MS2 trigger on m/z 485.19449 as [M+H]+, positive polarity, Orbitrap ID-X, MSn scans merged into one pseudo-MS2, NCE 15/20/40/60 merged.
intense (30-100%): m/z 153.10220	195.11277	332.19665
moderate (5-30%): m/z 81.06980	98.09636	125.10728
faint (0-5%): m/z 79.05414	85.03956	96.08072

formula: C25H29ClN4O4
smiles: CCOc1ccc(NC(=O)CC2C(=O)NC3CCCCC3N2C(=O)Nc2cccc(Cl)c2)cc1
